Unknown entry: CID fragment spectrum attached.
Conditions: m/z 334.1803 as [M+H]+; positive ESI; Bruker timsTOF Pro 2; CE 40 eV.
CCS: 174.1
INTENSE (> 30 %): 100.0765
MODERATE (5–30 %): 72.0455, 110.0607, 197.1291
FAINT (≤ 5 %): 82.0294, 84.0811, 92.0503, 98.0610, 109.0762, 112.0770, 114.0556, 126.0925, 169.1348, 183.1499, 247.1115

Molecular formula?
C14H27N3O4S
Compound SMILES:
CCN(CC)C(=O)N1CCCC(S(=O)(=O)N2CCOCC2)C1
